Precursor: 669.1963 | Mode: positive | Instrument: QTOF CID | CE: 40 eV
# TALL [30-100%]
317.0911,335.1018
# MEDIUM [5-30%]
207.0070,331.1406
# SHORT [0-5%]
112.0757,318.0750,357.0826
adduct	[2M+H]+
formula	C14H14F4N2O3
precursor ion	C28H29F8N4O6+
fragments	335.1018 C14H15F4N2O3+, 318.0750 C14H12F4NO3+, 317.0911 C14H13F4N2O2+
rdbe	7
smiles	O=C1CCCC(CNC(=O)c2c(F)cc(OC(F)F)cc2F)N1
